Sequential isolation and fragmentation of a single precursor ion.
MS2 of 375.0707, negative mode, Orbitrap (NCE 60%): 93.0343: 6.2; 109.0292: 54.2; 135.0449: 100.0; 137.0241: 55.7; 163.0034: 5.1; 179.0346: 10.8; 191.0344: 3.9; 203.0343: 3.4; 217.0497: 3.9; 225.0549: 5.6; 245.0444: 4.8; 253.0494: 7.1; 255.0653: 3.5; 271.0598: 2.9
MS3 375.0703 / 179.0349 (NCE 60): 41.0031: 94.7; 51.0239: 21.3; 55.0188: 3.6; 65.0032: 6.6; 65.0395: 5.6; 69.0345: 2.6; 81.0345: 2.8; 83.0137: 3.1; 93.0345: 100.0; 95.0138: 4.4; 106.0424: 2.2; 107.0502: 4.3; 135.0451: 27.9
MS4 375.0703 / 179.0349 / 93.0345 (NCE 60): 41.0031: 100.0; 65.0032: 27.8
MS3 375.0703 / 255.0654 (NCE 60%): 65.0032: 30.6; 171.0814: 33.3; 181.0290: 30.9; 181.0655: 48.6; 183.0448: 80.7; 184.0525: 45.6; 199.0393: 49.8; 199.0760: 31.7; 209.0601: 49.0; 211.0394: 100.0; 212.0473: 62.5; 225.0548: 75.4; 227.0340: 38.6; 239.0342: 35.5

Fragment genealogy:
C18H15O9-, minus C9H8O5 gives C9H7O4-, minus C3H2O3 gives C6H5O-
C18H15O9-, minus C3H4O5 gives C15H11O4-
1. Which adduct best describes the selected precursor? [M-H]-
2. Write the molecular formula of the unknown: C18H16O9
3. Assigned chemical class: Phenylpropanoids and polyketides / Depsides and depsidones
4. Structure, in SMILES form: COCc1c(O)c(C(=O)O)c(C)c2c1OC(=O)c1c(C)cc(O)c(O)c1O2
